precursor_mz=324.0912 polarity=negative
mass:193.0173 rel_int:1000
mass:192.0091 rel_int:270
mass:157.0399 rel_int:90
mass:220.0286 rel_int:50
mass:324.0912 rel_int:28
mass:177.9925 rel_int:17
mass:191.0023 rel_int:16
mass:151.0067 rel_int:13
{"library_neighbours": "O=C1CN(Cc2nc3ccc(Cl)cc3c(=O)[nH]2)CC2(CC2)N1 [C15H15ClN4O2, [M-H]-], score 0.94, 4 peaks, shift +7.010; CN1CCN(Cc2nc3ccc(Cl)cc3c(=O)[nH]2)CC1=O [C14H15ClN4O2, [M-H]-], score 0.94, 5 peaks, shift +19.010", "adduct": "[M-H]-", "neutral_mass": "325.0982", "formula": "C18H16ClN3O", "fragments": "193.0173 C9H6ClN2O-; 192.0091 C9H5ClN2O-; 157.0399 C9H5N2O-", "smiles": "O=c1[nH]c(CN2CCc3ccccc3C2)nc2cc(Cl)ccc12", "instrument": "Bruker timsTOF Pro 2", "collision_energy": "40 eV", "ccs": "180.0"}
